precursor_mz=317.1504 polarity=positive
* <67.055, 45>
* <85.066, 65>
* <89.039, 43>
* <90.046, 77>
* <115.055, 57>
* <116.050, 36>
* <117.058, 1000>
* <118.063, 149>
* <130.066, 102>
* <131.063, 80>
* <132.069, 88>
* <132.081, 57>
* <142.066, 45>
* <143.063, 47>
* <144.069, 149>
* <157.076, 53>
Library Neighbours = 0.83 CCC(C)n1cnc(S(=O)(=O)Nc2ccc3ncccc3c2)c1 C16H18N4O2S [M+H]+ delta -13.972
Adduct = [M+H]+
Neutral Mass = 316.1423
Candidate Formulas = C17H20N2O4 (+2.6 ppm), C9H24N4O6S (+4.6 ppm), C7H19ClF2N10 (-6.2 ppm); 45 CHNOPSFCl formulas within 10 ppm
Formula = C17H20N2O4
Fragments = 157.076 C10H9N2+; 144.069 C9H8N2+; 132.081 C9H10N+; 132.069 C8H8N2+; 131.063 C8H7N2+; 130.066 C9H8N+; 117.058 C8H7N+; 85.066 C5H9O+
Rdbe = 9
Name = N-[2-(5-methyl-1,3-oxazol-2-yl)phenyl]-2-[(oxolan-2-yl)methoxy]acetamide
Smiles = Cc1cnc(-c2ccccc2NC(=O)COCC2CCCO2)o1
Instrument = Bruker timsTOF Pro 2
Collision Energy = 60 eV
Ccs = 172.7
